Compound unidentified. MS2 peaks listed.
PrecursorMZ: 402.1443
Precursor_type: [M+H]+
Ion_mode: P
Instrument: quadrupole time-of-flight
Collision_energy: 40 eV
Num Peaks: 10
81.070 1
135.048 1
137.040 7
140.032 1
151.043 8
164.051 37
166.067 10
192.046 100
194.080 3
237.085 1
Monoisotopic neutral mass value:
401.1363
Which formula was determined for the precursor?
C18H20F4N3O3+
Label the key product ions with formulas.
164.051 C9H7FNO+; 151.043 C8H6FNO+
Fragment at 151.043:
C8H6FNO+
For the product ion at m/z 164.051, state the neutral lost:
C9H13F3N2O2
What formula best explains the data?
C18H19F4N3O3
How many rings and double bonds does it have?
9
functional_groups:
amide; methoxy; benzene ring; indole; piperidine; trifluoromethyl; aryl fluoride
Structure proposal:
COc1ccc(F)c2[nH]c(C(=O)NCC3CCN(C(=O)C(F)(F)F)CC3)cc12
Identity:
7-fluoro-4-methoxy-N-{[1-(2,2,2-trifluoroacetyl)piperidin-4-yl]methyl}-1H-indole-2-carboxamide
